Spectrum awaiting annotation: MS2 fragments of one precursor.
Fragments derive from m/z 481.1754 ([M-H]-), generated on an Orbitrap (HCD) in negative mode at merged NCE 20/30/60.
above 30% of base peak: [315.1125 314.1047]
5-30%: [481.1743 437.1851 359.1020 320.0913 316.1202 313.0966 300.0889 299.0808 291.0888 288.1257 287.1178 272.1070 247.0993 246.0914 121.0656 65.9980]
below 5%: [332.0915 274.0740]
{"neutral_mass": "482.1842", "precursor_ion": "C29H25N2O5-", "fragments": "359.1020 C21H15N2O4-; 315.1125 C20H15N2O2-; 313.0966 C20H13N2O2-; 299.0808 C19H11N2O2-; 291.0888 C18H13NO3-; 246.0914 C17H12NO-; 121.0656 C8H9O-; 65.9980 C3NO-", "formula": "C29H26N2O5", "rdbe": "18", "groups": "carboxylic acid, carbamate, benzene ring", "smiles": "Cc1noc(-c2ccc(-c3ccc(C4(C(=O)O)CC4)cc3)cc2)c1NC(=O)OC(C)c1ccccc1"}
